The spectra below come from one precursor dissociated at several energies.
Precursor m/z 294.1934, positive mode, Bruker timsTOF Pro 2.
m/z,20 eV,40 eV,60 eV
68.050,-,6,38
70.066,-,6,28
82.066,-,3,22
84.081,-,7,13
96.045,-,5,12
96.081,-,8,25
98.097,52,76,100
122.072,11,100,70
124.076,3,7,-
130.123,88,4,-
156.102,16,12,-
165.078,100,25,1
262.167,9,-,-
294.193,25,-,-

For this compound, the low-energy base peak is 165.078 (C7H9N4O+) and the high-energy base peak is 98.097 (C6H12N+).
Precursor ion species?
[M+H]+
Can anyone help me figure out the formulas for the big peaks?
165.078 C7H9N4O+; 156.102 C8H14NO2+; 130.123 C7H16NO+; 122.072 C6H8N3+; 98.097 C6H12N+; 96.081 C6H10N+; 96.045 C5H6NO+; 84.081 C5H10N+
What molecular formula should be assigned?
C14H23N5O2
SMILES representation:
COC1(C)CCCN(C(=O)NCc2nc(C3CC3)n[nH]2)C1
